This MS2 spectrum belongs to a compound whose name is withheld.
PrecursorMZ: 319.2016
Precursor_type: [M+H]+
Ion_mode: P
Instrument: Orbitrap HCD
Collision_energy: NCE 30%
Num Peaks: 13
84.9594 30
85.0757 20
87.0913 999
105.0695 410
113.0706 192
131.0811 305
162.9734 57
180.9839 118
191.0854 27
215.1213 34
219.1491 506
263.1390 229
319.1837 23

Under [M+H]+, neutral M equals 319.2016 - 1.0073 = 318.1943 Da.
Exam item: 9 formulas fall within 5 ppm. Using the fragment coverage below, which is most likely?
C18H26N2O3 -0.1 ppm, 91%
C11H26N8OS -2.2 ppm, 64%
C12H27N6O2P +3.2 ppm, 91%
C11H23FN8O2 +4.8 ppm, 83%
Candidate C18H26N2O3 preferred (-0.1 ppm, RDBE 7); candidates such as C12H27N6O2P achieve the same coverage only with more heteroatom kinds.
How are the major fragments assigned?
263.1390 C14H19N2O3+, loss of butene (C4H8)
219.1491 C13H19N2O+, loss of a Boc group, as isobutene + CO2 (C5H8O2)
131.0811 C5H11N2O2+, loss of C13H16O
105.0695 C8H9+, loss of C10H18N2O3
87.0913 C4H11N2+, loss of C14H16O3
Which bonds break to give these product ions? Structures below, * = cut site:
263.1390 *OC(=O)N1CCN(C(=O)Cc2ccccc2C)CC1
219.1491 *N1CCN(C(=O)Cc2ccccc2C)CC1
131.0811 *OC(=O)N1CCN(*)CC1
105.0695 *Cc1ccccc1C
The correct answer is tert-butyl 4-(2-o-tolylacetyl)piperazine-1-carboxylate, C18H26N2O3, SMILES Cc1ccccc1CC(=O)N1CCN(C(=O)OC(C)(C)C)CC1.
